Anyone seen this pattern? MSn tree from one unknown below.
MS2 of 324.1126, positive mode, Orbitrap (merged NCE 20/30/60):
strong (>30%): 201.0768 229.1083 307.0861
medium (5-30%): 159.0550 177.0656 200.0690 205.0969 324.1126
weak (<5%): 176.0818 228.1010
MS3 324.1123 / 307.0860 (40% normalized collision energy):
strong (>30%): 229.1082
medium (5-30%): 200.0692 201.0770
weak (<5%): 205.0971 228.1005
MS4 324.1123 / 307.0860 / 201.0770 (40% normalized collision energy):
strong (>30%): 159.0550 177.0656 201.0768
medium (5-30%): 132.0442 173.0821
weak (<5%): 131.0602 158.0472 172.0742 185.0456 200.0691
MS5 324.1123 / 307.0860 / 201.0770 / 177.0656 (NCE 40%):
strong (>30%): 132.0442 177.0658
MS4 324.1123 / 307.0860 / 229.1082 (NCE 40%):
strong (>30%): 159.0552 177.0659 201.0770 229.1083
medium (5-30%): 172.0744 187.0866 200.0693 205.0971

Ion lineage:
C13H18N5O3S+, minus H3N gives C13H15N4O3S+, minus C3H6O2S gives C10H9N4O+
C13H18N5O3S+, minus H3N gives C13H15N4O3S+, minus CH2O2S gives C12H13N4O+
adduct: [M+H]+
formula: C13H17N5O3S
smiles: CCOc1ccc2nc(NC(N)=NS(C)(=O)=O)nc(C)c2c1
